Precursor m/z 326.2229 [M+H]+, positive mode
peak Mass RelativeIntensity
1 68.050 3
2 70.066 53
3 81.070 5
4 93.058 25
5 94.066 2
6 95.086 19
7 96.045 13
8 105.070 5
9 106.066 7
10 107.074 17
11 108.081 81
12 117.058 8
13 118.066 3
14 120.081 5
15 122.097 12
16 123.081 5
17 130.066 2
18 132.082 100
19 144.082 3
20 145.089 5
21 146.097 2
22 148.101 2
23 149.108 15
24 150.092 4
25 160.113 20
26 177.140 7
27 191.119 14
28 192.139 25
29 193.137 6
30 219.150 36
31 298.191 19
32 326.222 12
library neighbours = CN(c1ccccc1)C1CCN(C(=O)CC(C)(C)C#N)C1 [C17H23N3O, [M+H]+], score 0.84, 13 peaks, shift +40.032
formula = C20H27N3O
fragments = 132.082 C9H10N+, 108.081 C7H10N+, 70.066 C4H8N+
diagnostic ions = 70.066 = pyrrolinium (proline/pyrrolidine immonium)
smiles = CN(c1ccccc1)C1CCN(C(=O)CC2(C#N)CCCCC2)C1
instrument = Bruker timsTOF Pro 2
collision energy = 40 eV
ccs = 176.3
